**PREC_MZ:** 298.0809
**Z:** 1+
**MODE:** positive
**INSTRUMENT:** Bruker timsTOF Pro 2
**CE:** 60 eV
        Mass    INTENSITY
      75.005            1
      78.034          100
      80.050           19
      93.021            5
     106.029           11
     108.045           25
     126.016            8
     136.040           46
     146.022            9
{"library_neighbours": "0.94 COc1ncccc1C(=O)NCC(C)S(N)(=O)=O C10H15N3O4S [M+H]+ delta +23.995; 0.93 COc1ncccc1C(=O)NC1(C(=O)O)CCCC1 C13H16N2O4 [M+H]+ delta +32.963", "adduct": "[M+H]+", "formula": "C13H10F3N3O2", "smiles": "COc1ncccc1C(=O)Nc1cc(C(F)(F)F)ccn1"}
